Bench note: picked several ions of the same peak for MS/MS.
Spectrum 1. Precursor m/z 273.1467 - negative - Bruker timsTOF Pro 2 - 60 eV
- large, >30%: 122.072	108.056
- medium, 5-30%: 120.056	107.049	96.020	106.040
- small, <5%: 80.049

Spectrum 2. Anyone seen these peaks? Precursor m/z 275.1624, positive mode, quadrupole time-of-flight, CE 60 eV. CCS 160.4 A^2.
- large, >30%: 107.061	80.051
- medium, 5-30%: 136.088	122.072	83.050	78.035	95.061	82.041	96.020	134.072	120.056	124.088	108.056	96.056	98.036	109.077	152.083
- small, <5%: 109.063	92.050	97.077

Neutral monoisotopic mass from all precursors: 274.1540 from 273.1467 as [M-H]-, 274.1551 from 275.1624 as [M+H]+.
FORMULA	C13H18N6O
FRAGMENTS	from the [M-H]- precursor, 122.072 C6H8N3-; 120.056 C6H6N3-; 108.056 C5H6N3-; 106.040 C5H4N3-; 96.020 C3H2N3O-
SMILES	Cc1cnc(C)c(NCC2CCOC2c2ncn[nH]2)n1
